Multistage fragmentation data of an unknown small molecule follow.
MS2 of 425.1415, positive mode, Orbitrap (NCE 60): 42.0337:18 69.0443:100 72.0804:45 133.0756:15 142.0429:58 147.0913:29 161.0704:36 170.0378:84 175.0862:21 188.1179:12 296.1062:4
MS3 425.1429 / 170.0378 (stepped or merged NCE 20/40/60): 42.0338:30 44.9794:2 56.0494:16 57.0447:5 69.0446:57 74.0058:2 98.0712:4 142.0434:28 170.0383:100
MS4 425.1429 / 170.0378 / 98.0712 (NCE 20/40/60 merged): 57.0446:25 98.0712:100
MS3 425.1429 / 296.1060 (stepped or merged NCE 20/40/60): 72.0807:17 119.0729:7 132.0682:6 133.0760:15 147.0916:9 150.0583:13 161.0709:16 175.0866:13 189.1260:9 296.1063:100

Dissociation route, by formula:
C17H25N6O3S2+, minus C11H17N3O2S gives C6H8N3OS+, minus C2OS gives C4H8N3+
C17H25N6O3S2+, minus C4H7N3S gives C13H18N3O3S+
1. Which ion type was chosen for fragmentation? [M+H]+
2. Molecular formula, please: C17H24N6O3S2
3. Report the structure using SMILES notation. Cc1nnc(SCC(=O)Nc2ccccc2N2CCN(S(C)(=O)=O)CC2)n1C
